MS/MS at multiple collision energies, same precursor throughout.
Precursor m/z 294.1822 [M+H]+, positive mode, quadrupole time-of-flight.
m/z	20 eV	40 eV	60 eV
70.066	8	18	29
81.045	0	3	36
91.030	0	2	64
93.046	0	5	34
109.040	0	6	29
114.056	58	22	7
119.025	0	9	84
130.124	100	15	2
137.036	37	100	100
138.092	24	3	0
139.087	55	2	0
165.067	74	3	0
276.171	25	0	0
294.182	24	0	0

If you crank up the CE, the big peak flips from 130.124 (C7H16NO+) to 137.036 (C6H5N2O2+).
1. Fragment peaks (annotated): 276.171 C15H22N3O2+, 165.067 C8H9N2O2+, 139.087 C7H11N2O+, 138.092 C8H12NO+, 137.036 C6H5N2O2+, 130.124 C7H16NO+, 119.025 C6H3N2O+, 114.056 C5H8NO2+
2. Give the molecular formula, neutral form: C15H23N3O3
3. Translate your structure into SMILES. CCOc1ncccc1NC(=O)N1CCCC1CC(C)O
